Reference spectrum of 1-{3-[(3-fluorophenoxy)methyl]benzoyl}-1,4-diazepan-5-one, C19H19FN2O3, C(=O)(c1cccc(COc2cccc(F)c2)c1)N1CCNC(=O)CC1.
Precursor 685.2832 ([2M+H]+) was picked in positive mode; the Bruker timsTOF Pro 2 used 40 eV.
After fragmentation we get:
(97.075,7)
(223.087,6)
(229.066,100)
(231.118,12)
CCS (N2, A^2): 239.8
